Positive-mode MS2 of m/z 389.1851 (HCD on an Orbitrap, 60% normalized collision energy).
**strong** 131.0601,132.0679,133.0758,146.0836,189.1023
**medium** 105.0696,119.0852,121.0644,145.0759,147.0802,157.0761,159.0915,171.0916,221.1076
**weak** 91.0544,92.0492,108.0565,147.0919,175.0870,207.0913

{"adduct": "[M+H]+", "formula": "C24H24N2O3", "smiles": "Cc1ccc(OCC(O)Cn2c(COc3ccccc3)nc3ccccc32)cc1"}
